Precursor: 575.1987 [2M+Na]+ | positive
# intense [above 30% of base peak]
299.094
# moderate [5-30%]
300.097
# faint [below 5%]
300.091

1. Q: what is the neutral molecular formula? C13H16N4OS
2. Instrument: Bruker timsTOF Pro 2
3. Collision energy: 20/40/60 eV combined
4. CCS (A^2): 287.0
